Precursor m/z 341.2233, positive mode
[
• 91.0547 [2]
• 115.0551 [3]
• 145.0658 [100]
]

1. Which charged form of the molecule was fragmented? [M+H]+
2. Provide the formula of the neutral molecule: C21H28N2O2
3. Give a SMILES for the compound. CCC1CN(C(=O)C2CC2)CCC1NCc1cc2cc(C)ccc2o1
4. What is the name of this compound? 1-cyclopropanecarbonyl-3-ethyl-N-[(5-methyl-1-benzofuran-2-yl)methyl]piperidin-4-amine
5. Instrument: Bruker timsTOF Pro 2
6. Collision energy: 40 eV
7. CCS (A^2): 185.1
